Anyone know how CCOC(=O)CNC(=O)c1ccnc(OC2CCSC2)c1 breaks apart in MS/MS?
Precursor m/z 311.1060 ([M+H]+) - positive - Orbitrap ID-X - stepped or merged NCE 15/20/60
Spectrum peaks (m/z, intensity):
44.9792 12 CHS+
53.0383 2 C4H5+
85.0103 4 C4H5S+
87.0259 100 C4H7S+
122.0235 5 C6H4NO2+
151.0501 4 C7H7N2O2+
225.0871 20 C10H13N2O4+
311.1064 5 C14H19N2O4S+
